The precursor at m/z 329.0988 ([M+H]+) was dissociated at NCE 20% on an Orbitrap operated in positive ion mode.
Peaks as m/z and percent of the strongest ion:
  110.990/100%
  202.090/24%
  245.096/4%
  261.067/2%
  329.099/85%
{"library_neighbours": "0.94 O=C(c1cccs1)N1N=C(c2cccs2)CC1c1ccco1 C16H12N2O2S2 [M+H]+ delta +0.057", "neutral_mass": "328.0915", "formula": "C14H20N2O3S2", "fragments": "245.096 C10H17N2O3S+; 202.090 C9H16NO2S+; 110.990 C5H3OS+", "smiles": "O=C(NCC1CCN(S(=O)(=O)C2CC2)CC1)c1ccsc1"}
